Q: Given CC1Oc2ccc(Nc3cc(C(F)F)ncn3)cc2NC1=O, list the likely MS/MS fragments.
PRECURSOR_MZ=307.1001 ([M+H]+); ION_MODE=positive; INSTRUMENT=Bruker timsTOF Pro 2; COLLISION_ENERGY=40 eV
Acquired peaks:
strong (>30%): 236.064 279.106 307.101
medium (5-30%): 106.066 162.055 188.062 189.052 215.072 216.060 223.078 231.068 232.089 251.075 252.091 260.083 262.079 263.067 286.088
weak (<5%): 235.073
CCS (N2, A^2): 174.7
